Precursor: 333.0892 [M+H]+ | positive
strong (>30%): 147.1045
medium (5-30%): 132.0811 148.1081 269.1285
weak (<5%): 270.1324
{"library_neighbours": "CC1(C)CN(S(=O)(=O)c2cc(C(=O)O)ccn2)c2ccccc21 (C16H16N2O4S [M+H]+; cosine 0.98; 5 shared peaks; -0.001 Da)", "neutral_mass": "332.0831", "candidate_formulas": "C16H16N2O4S (-3.5 ppm), C13H17ClF4O3 (+5.1 ppm), C11H16N4O6S (+8.6 ppm); 90 CHNOPSFCl formulas within 10 ppm", "formula": "C16H16N2O4S", "precursor_ion": "C16H17N2O4S+", "groups": "carboxylic acid, aniline nitrogen, sulfonamide, benzene ring, pyridine", "smiles": "CCc1ccc2c(c1)CCN2S(=O)(=O)c1cc(C(=O)O)ccn1", "name": "2-[(5-ethyl-2,3-dihydro-1H-indol-1-yl)sulfonyl]pyridine-4-carboxylic acid", "instrument": "Bruker timsTOF Pro 2", "collision_energy": "20 eV", "ccs": "260.4"}
